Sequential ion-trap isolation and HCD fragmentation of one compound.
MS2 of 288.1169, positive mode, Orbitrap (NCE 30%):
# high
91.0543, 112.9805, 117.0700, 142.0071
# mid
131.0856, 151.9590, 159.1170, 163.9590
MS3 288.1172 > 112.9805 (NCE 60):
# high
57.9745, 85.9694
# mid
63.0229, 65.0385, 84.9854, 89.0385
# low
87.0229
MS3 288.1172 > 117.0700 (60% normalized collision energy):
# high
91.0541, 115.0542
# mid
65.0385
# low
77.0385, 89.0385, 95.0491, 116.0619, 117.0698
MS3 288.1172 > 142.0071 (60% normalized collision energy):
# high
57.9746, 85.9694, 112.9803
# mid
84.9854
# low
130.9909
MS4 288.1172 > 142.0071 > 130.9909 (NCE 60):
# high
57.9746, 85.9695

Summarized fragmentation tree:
C15H18N3OS+ -(C12H17N)-> C3HN2OS+
C15H18N3OS+ -(C6H9N3OS)-> C9H9+
C15H18N3OS+ -(C11H14)-> C4H4N3OS+
ADDUCT	[M+H]+
FORMULA	C15H17N3OS
SMILES	O=C(c1cnsn1)N1CCCC1CCc1ccccc1
